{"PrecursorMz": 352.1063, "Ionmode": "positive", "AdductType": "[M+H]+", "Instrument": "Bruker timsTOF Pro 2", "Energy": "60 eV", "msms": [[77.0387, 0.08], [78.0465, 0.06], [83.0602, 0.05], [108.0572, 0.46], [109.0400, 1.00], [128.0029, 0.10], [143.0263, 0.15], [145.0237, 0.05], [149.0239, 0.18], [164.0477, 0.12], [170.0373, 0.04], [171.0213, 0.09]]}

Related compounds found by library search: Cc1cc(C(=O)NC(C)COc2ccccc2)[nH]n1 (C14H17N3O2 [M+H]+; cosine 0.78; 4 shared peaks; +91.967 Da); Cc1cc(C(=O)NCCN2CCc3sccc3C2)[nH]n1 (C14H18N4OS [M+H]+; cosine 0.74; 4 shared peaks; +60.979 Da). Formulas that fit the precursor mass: C13H21NO8S (+0.7 ppm), C16H18ClN3O4 (+1.3 ppm), C12H19F2N5OS2 (-2.5 ppm); 93 CHNOPSFCl formulas within 10 ppm. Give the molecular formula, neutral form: C16H18ClN3O4. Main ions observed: 171.0213 C8H8ClO2+; 170.0373 C8H9ClNO+; 149.0239 C8H5O3+; 143.0263 C7H8ClO+; 109.0400 C5H5N2O+; 83.0602 C4H7N2+; 78.0465 C6H6+; 77.0387 C6H5+. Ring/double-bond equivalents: 9. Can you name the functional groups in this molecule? carboxylic acid, amide, methoxy, benzene ring, pyrazole, aryl chloride. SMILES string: CCn1nc(C)cc1C(=O)NC(C(=O)O)c1ccc(OC)c(Cl)c1.
